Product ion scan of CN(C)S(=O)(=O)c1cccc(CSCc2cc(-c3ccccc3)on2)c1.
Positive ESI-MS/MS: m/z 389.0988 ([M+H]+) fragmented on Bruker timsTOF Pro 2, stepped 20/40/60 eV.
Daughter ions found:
389.099	100
244.047	9
201.005	4
198.059	40
191.041	4
159.069	6
158.061	2
155.017	31
150.092	3
135.027	2
130.066	4
105.034	3
91.055	72
